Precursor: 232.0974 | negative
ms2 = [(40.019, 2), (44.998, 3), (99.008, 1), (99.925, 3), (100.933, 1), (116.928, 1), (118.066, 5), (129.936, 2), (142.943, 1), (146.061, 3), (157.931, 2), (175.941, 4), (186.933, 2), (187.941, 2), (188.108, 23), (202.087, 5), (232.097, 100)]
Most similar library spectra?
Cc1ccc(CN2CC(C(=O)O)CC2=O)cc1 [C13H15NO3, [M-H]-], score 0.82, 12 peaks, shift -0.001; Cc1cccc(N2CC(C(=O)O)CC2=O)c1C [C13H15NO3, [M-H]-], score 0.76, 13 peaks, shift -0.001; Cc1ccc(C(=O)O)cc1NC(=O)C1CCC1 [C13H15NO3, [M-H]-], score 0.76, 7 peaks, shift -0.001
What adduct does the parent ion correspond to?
[M-H]-
Suggest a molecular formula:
C13H15NO3
Precursor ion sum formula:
C13H14NO3-
Key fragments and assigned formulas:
202.087 C12H12NO2-; 188.108 C12H14NO-; 146.061 C9H8NO-; 118.066 C8H8N-; 44.998 CHO2-
Functional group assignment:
carboxylic acid; lactam; benzene ring
What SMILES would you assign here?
CC(c1ccccc1)N1CC(C(=O)O)CC1=O
MS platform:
Orbitrap ID-X
Collision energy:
merged NCE 20/30/60
